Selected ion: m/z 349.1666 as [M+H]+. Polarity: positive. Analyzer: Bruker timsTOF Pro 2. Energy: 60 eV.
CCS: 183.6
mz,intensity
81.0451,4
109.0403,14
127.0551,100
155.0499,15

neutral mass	348.1586
precursor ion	C20H21N4O2+
formula	C20H20N4O2
rdbe	13
smiles	Cc1nc(C(=O)N2CCN(C(=O)c3cccc4ccccc34)CC2)c[nH]1
